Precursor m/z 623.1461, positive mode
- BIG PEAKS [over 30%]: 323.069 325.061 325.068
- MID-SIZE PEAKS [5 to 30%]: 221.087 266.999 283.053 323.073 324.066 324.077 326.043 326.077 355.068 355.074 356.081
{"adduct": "[2M+Na]+", "neutral_mass": "300.0778", "formula": "C15H13ClN4O", "instrument": "Bruker timsTOF Pro 2", "collision_energy": "40 eV", "ccs": "229.8"}
